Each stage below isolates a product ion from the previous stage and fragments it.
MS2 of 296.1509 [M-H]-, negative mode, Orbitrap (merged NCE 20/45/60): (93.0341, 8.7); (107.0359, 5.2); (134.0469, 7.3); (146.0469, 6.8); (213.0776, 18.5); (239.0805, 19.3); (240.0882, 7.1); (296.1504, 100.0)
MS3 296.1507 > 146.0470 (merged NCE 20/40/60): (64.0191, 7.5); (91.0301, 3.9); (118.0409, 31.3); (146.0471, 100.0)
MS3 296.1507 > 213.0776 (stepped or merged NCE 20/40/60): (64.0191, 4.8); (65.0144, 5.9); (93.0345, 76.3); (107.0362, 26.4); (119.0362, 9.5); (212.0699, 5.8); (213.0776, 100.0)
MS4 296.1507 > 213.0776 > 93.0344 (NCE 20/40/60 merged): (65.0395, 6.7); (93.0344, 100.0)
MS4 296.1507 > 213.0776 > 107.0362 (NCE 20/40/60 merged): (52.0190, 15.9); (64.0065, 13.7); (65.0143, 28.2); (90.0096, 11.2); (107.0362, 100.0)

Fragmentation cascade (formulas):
C16H18N5O- -(C10H14O)-> C6H4N5-
Based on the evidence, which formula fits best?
C16H19N5O
Molecule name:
2OH-BNPP1
Structure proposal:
CC(C)(C)n1nc(Cc2ccccc2O)c2c(N)ncnc21
